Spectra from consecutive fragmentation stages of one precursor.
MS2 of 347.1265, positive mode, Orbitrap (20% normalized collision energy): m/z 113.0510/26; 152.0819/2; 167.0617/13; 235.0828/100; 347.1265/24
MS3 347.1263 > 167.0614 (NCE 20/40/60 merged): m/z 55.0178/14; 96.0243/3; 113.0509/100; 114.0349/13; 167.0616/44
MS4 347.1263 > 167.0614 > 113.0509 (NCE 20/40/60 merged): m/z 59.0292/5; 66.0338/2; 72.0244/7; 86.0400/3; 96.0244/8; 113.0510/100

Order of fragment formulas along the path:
C15H16FN6O3+ -(C7H8N4O2)-> C8H8FN2O+ -(C3H2O)-> C5H6FN2+
ADDUCT: [M+H]+
FORMULA: C15H15FN6O3
SMILES: Cn1c(=O)c2c(ncn2CCC(=O)Nc2ccncc2F)n(C)c1=O
